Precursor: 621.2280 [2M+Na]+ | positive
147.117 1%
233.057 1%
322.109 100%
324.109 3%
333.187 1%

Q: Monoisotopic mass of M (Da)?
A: 299.1191
Q: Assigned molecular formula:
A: C14H21NO4S
Q: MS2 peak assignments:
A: 322.109 C14H21NNaO4S+
Q: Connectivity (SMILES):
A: S(=O)(=O)(NC1CCCCC1)c1ccc(OC)cc1OC
Q: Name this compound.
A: N-cyclohexyl-2,4-dimethoxybenzene-1-sulfonamide
Q: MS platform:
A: Bruker timsTOF Pro 2
Q: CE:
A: 60 eV
Q: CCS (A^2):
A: 253.7
